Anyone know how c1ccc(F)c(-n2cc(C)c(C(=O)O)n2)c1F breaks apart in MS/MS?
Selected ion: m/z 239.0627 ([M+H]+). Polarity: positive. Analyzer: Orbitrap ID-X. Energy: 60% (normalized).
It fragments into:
# Large (30-100%)
54.034, 140.030
# Medium (5-30%)
138.035, 153.044, 166.046, 173.051, 239.063
